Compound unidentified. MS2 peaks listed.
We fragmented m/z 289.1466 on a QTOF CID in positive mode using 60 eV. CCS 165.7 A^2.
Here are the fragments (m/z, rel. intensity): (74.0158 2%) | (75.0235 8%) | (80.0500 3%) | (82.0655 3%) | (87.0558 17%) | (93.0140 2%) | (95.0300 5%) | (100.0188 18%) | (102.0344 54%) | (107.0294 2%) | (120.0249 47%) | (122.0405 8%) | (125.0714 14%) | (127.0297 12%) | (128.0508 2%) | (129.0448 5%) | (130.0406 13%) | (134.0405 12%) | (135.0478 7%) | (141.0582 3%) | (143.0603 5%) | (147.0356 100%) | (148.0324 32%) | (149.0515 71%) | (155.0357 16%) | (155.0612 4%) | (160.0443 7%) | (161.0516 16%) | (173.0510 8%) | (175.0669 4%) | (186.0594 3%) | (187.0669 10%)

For [M+H]+ the neutral molecule weighs 289.1466 - 1.0073 = 288.1393.
10 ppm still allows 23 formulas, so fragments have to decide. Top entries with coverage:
C15H17FN4O +2.4 ppm, 98%
C7H21FN6O3S +4.6 ppm, 53%
C18H16N4 +6.3 ppm, 29%
C8H14F2N10 +7.7 ppm, 53%
C10H20N6O2S +8.6 ppm, 55%
For C15H17FN4O, m/z 93.0140 corresponds to C6H2F+; C10H20N6O2S offers no such fragment.
Result: C15H17FN4O explains the most MS/MS signal at +2.4 ppm, RDBE 9.
Major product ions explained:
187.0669 C11H8FN2+, loss of C4H10N2O
161.0516 C9H6FN2+, loss of C6H12N2O
149.0515 C8H6FN2+, loss of C7H12N2O
147.0356 C8H4FN2+, loss of C7H14N2O
134.0405 C8H5FN+, loss of C7H13N3O
125.0714 C6H9N2O+, loss of C9H9FN2
120.0249 C7H3FN+, loss of C8H15N3O
102.0344 C7H4N+, loss of C8H14FN3O
87.0558 C3H7N2O+, loss of C12H11FN2
Fragment-to-structure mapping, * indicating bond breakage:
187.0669 *CCN(CC*)c1ccc(C#N)cc1F
120.0249 *c1ccc(C#N)cc1F
102.0344 *c1ccc(C#N)cc1*
87.0558 *N1CCNC1=O
Formula C15H17FN4O - structure N#Cc1ccc(N2CCC(N3CCNC3=O)CC2)c(F)c1.
